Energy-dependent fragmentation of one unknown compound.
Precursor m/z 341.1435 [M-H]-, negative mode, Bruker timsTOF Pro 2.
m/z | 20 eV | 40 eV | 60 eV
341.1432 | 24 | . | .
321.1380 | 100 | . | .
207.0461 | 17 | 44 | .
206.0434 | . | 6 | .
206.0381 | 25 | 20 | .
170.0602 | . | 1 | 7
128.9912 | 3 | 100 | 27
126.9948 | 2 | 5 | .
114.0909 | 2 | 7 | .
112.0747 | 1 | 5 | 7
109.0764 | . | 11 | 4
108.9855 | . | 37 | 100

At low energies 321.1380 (C17H22ClN2O2-) dominates the spectrum; 108.9855 (C6H2Cl-) does so at high energies.
fragments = 321.1380 C17H22ClN2O2-, 206.0381 C11H9ClNO-, 128.9912 C6H3ClF-, 109.0764 C6H9N2-, 108.9855 C6H2Cl-
formula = C17H24ClFN2O2
smiles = CC(C)C(NC(=O)N1CCCC(CO)C1)c1ccc(Cl)cc1F
